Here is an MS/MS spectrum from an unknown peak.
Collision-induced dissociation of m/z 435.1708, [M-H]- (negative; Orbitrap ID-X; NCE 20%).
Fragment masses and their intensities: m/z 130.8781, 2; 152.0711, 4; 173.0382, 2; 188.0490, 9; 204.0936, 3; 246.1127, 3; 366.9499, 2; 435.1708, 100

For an [M-H]- ion, the uncharged species has mass 435.1708 + 1.0073 = 436.1781 Da.
Mass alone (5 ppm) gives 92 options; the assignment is C20H28N4O5S, error +0.1 ppm, RDBE 9.
Fragment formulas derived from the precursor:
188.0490 C6H10N3O2S-, loss of C14H17NO3
152.0711 C8H10NO2-, loss of C12H17N3O3S
The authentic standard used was N-(3,5-DIMETHOXYPHENYL)-1-{[1-(PROPAN-2-YL)-1H-IMIDAZOL-4-YL]SULFONYL}PIPERIDINE-4-CARBOXAMIDE, C20H28N4O5S, SMILES COc1cc(NC(=O)C2CCN(S(=O)(=O)c3cn(C(C)C)cn3)CC2)cc(OC)c1.
